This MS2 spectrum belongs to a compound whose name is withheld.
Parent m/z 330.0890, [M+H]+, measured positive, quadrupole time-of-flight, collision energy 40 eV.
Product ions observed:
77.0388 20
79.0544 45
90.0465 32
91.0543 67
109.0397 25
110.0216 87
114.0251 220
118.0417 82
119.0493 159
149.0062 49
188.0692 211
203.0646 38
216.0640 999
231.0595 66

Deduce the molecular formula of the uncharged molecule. C14H14F3N3OS
Translate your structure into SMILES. Cn1ccnc1SCc1cccc(C(=O)NCC(F)(F)F)c1
What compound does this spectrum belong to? 3-{[(1-methyl-1H-imidazol-2-yl)sulfanyl]methyl}-N-(2,2,2-trifluoroethyl)benzamide
